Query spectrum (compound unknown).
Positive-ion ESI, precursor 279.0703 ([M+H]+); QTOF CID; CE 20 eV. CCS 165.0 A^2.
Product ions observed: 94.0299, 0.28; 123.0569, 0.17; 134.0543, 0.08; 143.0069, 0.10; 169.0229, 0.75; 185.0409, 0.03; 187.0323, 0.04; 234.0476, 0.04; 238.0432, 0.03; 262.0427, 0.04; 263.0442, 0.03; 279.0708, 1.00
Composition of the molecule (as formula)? C14H12ClFN2O
Structure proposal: c1c(C2CC2NC(=O)C2(C#N)CC2)ccc(Cl)c1F
What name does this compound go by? N-[(1R,2S)-2-(4-chloro-3-fluorophenyl)cyclopropyl]-1-cyanocyclopropane-1-carboxamide
